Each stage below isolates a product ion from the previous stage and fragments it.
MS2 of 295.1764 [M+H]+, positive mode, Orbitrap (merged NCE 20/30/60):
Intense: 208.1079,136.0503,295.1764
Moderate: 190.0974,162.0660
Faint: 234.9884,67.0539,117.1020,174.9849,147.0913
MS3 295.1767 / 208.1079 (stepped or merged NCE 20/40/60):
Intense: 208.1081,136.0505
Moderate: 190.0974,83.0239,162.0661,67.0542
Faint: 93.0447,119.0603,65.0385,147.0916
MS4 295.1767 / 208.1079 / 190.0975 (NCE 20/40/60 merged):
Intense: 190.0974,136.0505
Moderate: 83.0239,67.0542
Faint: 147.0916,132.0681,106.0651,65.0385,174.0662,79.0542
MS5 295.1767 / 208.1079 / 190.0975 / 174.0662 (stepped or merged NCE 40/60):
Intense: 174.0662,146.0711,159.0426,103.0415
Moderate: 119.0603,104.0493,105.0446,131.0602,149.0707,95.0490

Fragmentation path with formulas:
C14H23N4O3+, minus C4H9NO gives C10H14N3O2+, minus H2O gives C10H12N3O+, minus CH4 gives C9H8N3O+
1. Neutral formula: C14H22N4O3
2. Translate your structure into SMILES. Cn1nc(C2CCCOC2)cc1NC(=O)N1CCCCO1
